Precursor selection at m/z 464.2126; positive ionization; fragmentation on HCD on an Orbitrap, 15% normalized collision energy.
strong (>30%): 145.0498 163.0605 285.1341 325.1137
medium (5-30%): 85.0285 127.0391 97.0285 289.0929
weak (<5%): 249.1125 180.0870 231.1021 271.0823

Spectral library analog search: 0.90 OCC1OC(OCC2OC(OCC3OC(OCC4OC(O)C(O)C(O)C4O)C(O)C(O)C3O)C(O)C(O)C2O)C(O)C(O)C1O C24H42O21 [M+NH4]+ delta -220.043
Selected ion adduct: [M+NH4]+
Possible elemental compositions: C20H30O11 (-0.1 ppm), C19H33F3O4S2 (+3.4 ppm), C20H29F6O2P (-4.8 ppm); 99 CHNOPSFCl formulas within 5 ppm
Molecular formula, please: C20H30O11
Key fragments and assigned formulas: 285.1341 C14H21O6+; 163.0605 C6H11O5+; 145.0498 C6H9O4+
Molecule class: Organooxygen compounds / Carbohydrates and carbohydrate conjugates
Compound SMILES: OCC1OC(OC2C(OCCc3ccccc3)OC(CO)C(O)C2O)C(O)C(O)C1O
What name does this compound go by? Phenethyl sophoroside
